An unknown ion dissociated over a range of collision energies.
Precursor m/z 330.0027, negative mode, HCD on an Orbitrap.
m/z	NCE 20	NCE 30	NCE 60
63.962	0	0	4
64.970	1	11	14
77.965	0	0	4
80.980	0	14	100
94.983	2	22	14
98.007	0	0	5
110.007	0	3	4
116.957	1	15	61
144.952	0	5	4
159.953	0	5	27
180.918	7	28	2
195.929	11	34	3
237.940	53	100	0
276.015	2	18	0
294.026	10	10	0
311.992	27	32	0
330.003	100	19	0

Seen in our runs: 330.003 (C13H13ClNO3S2-) tops the low-energy scan, 80.980 (C4HS-) tops the high-energy scan.
Adduct: [M-H]-
Formula: C13H14ClNO3S2
Smiles: c1cccc(CC(O)CNS(=O)(=O)c2ccc(Cl)s2)c1
